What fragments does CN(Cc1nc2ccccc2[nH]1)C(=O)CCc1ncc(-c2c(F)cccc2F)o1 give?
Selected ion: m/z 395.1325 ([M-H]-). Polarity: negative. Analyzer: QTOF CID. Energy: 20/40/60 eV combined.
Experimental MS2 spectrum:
# 30-100%
395.1328 [C21H17F2N4O2-] / 160.0884 [C9H10N3-]
# 5-30%
375.1274 [C21H16FN4O2-] / 130.0540 [C8H6N2-] / 117.0463 [C7H5N2-] / 113.0216 [C6H3F2-]
# 0-5%
93.0137 [C6H2F-]
